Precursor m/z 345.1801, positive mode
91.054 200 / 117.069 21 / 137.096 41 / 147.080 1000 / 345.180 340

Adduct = [M+H]+
Neutral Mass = 344.1736
Formula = C19H24N2O4
Precursor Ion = C19H25N2O4+
Smiles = C1(=O)COCC(=O)N1C1CCN(C(=O)c2ccc(CCC)cc2)CC1
Instrument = Orbitrap ID-X
Collision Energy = merged NCE 20/30/60
